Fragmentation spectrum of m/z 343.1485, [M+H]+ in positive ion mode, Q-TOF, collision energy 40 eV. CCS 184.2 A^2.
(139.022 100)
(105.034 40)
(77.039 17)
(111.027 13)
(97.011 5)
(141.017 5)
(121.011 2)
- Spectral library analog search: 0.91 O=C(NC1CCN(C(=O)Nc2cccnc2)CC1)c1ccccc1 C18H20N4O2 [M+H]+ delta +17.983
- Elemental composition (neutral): C19H22N2O2S
- Write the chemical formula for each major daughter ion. 139.022 C7H7OS+, 111.027 C6H7S+, 105.034 C7H5O+, 97.011 C5H5S+, 77.039 C6H5+
- Substructure-indicative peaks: 105.034 = benzoyl, 77.039 = phenyl
- Proposed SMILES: C(=O)(NC1CCN(C(=O)c2ccccc2)CC1)c1sccc1CC
